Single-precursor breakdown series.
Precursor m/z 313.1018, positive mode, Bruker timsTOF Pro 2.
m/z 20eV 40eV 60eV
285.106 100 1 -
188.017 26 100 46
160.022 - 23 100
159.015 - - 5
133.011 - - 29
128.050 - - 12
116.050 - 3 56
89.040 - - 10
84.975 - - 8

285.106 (C16H17N2OS+) dominates at low energy and 160.022 (C9H6NS+) at high energy.
ADDUCT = [M+H-NH3]+
FRAGMENTS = 285.106 C16H17N2OS+; 188.017 C10H6NOS+; 160.022 C9H6NS+
FORMULA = C17H19N3O2S
SMILES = NC(=O)C1(NC(=O)c2csc(-c3ccccc3)n2)CCCCC1
